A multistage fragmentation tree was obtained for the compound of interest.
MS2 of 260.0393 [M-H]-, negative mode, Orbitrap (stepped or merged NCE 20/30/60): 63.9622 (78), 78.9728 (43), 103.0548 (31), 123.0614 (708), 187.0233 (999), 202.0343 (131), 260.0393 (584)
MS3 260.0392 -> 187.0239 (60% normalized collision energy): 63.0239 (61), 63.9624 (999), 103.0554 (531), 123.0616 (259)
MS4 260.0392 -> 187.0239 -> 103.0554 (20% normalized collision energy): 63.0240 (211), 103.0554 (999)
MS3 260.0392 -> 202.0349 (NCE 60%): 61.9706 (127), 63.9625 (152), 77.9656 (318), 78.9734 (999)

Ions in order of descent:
C10H11FNO4S- -(C2H3NO2)-> C8H8FO2S- -(FHO2S)-> C8H7-
C10H11FNO4S- -(C2H2O2)-> C8H9FNO2S-
1. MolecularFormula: C10H12FNO4S
2. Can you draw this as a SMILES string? Cc1cc(F)cc(C)c1S(=O)(=O)NCC(=O)O
